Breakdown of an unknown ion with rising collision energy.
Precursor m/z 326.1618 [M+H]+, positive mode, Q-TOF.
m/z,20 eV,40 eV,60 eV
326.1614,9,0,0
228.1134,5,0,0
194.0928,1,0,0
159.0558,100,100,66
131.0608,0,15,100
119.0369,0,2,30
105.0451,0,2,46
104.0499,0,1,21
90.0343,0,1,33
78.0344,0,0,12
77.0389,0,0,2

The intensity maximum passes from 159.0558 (C9H7N2O+) at low energy to 131.0608 (C8H7N2+) at high energy.
Formula	C17H19N5O2
Smiles	o1nc(C2CCCN2C(=O)c2nc(C)n3ccccc23)nc1CC
